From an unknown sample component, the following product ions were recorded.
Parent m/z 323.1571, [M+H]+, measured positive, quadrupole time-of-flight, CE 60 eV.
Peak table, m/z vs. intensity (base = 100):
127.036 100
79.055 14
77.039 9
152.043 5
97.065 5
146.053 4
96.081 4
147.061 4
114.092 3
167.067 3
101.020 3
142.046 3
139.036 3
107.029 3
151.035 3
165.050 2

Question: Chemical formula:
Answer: C17H20F2N2O2
Question: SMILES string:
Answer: O=C(NC1CC2CCC1O2)NC(c1cc(F)ccc1F)C1CC1
Question: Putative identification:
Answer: 1-[cyclopropyl(2,5-difluorophenyl)methyl]-3-{7-oxabicyclo[2.2.1]heptan-2-yl}urea
